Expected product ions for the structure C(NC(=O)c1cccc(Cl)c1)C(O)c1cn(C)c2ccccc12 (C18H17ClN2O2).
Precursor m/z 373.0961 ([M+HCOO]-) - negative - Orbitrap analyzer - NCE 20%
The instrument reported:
{"ions": [[44.998, 39], [168.022, 2, "C8H7ClNO-"], [196.016, 6, "C9H7ClNO2-"], [327.091, 100, "C18H16ClN2O2-"]]}
